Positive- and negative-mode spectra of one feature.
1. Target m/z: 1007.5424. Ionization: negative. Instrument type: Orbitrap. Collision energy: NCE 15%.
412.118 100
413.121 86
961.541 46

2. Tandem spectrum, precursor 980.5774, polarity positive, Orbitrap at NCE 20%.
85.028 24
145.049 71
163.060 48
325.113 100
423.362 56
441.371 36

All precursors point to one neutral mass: 962.5442 from 1007.5424 as [M+HCOO]-, 962.5436 from 980.5774 as [M+NH4]+.
FORMULA	C48H82O19
FRAGMENTS	from the [M+NH4]+ precursor, 441.371 C30H49O2+; 423.362 C30H47O+; 163.060 C6H11O5+; 145.049 C6H9O4+; 85.028 C4H5O2+
SMILES	CC(CCC(OC1OC(COC2OC(CO)C(O)C(O)C2O)C(O)C(O)C1OC1OC(CO)C(O)C(O)C1O)C(C)(C)O)C1CCC2(C)C3CC=C4C(CCC(O)C4(C)C)C3(C)C(O)CC12C
NAME	Mogroside III A1
